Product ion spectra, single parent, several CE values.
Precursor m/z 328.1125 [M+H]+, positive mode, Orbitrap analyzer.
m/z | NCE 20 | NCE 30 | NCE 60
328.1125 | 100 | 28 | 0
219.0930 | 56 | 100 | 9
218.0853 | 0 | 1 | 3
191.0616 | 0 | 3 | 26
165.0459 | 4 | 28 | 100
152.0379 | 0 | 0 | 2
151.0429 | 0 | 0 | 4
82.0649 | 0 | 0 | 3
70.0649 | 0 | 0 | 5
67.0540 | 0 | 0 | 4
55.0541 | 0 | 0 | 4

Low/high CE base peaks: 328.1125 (C14H19FN3O3S+) / 165.0459 (C8H6FN2O+).
1. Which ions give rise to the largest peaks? 219.0930 C12H12FN2O+, 191.0616 C10H8FN2O+, 165.0459 C8H6FN2O+
2. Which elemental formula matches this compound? C14H18FN3O3S
3. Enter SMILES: CN(C1CCN(c2nc3ccc(F)cc3o2)CC1)S(C)(=O)=O
